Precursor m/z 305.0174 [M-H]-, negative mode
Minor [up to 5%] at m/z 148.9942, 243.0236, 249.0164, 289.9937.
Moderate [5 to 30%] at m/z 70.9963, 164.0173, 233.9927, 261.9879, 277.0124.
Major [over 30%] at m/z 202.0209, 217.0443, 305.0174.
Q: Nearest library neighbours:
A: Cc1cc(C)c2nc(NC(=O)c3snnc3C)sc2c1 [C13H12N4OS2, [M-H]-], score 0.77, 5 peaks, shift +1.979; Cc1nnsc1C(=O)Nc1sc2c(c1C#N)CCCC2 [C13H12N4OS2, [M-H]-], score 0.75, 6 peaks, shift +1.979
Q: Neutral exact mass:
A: 306.0245
Q: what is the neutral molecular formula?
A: C12H10N4O2S2
Q: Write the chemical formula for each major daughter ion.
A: 289.9937 C11H6N4O2S2-, 164.0173 C8H6NOS-
Q: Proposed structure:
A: c1cc(OC)cc2sc(NC(=O)c3snnc3C)nc12
Q: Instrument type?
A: Bruker timsTOF Pro 2
Q: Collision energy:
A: 20 eV
Q: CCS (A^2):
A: 168.4
